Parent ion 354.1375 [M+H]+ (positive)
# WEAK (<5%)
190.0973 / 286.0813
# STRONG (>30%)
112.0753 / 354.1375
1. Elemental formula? C17H21ClFN3O2
2. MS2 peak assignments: 112.0753 C6H10NO+
3. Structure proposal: O=C1CCCN1CCN1CCN(C(=O)c2ccc(Cl)cc2F)CC1
4. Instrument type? Orbitrap ID-X
5. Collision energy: NCE 20%
